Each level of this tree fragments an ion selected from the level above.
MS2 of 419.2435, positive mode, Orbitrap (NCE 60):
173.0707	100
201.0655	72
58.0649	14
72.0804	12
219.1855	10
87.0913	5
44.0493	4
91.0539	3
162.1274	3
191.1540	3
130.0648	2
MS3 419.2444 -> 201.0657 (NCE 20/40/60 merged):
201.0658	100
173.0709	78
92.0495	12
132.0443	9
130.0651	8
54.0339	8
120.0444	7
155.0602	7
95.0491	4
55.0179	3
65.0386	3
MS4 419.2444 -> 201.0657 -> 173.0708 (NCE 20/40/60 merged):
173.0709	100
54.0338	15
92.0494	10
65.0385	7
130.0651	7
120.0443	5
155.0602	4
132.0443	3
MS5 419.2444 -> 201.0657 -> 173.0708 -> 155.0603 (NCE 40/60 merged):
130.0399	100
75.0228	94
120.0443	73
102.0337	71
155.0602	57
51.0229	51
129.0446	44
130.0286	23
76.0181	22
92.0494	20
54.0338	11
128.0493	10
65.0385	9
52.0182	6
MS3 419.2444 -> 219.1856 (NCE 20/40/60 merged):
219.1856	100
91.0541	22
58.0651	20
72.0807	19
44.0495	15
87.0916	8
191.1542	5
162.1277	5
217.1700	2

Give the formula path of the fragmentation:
C25H31N4O2+ -(C14H22N2)-> C11H9N2O2+ -(CO)-> C10H9N2O+ -(H2O)-> C10H7N2+
C25H31N4O2+ -(C11H8N2O2)-> C14H23N2+
Adduct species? [M+H]+. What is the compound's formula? C25H30N4O2. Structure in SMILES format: O=C(CCc1nc2ccccc2c(=O)[nH]1)N1CCCN(CCCc2ccccc2)CC1.
